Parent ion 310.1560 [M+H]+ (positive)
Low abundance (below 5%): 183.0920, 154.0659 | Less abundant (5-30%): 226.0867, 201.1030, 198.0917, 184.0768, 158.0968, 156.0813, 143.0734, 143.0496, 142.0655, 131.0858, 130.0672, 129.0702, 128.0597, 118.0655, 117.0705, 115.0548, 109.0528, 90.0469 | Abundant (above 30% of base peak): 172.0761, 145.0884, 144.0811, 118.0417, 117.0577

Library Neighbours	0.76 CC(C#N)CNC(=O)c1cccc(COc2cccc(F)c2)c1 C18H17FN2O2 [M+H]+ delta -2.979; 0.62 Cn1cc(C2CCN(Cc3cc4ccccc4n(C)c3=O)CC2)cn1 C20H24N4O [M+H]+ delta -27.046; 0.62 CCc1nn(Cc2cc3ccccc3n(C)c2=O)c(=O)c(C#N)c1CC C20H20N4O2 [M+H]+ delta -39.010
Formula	C18H19N3O2
Fragments	184.0768 C12H10NO+, 172.0761 C11H10NO+, 158.0968 C11H12N+, 145.0884 C10H11N+, 144.0811 C10H10N+, 143.0734 C10H9N+, 117.0577 C8H7N+, 90.0469 C7H6+
Groups	amide; nitrile; benzene ring; pyridine
Smiles	Cc1ccc(OCc2cccc(C(=O)NCC(C)C#N)c2)cn1
Instrument	Bruker timsTOF Pro 2
Collision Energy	40 eV
Ccs	168.0
